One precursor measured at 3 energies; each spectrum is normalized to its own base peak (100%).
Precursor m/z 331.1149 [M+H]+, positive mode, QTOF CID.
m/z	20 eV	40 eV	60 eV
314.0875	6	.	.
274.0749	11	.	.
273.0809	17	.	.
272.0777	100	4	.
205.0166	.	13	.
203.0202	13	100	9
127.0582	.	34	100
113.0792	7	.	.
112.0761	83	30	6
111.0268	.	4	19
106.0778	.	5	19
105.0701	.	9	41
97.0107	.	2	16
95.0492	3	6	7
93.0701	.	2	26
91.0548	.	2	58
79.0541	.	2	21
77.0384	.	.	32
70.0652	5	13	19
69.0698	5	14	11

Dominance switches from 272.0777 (C12H18NO2S2+) to 127.0582 (C7H11S+) across the collision energy range.
Q: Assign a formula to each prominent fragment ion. 272.0777 C12H18NO2S2+; 203.0202 C8H11O2S2+; 127.0582 C7H11S+; 112.0761 C6H10NO+; 79.0541 C6H7+; 77.0384 C6H5+; 70.0652 C4H8N+; 69.0698 C5H9+
Top-ranked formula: C14H22N2O3S2
Resolved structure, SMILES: CC(C)(C)c1ccc(S(=O)(=O)NC2(CC(N)=O)CCC2)s1
